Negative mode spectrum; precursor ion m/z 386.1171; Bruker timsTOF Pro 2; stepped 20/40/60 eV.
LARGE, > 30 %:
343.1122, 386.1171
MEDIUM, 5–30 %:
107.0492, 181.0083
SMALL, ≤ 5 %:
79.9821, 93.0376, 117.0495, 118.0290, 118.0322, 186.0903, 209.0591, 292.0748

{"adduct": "[M-H]-", "formula": "C19H21N3O4S", "smiles": "Cc1ccc2c(c1)OC1(C)CC2NC(=O)N1Cc1ccc(S(N)(=O)=O)cc1"}
